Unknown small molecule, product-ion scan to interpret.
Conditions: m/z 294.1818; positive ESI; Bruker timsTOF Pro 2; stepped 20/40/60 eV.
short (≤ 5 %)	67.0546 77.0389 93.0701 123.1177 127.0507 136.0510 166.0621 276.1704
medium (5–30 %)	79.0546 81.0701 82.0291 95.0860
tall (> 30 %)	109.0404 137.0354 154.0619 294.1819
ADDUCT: [M+H]+
FORMULA: C15H23N3O3
SMILES: C(CO)C(C)C1(CNC(=O)c2ncc(OC)cn2)CCC1
